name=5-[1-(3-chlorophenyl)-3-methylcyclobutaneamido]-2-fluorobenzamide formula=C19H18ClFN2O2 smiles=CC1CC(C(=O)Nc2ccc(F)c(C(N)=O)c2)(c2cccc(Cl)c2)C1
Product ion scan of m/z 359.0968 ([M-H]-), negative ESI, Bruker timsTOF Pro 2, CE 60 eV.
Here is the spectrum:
193.0769 = 0.051
159.0192 = 0.058
150.9951 = 1.000
137.0148 = 0.042
136.0177 = 0.063
115.0170 = 0.031
103.0305 = 0.096
101.0408 = 0.157
101.0377 = 0.207
CCS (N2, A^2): 190.0
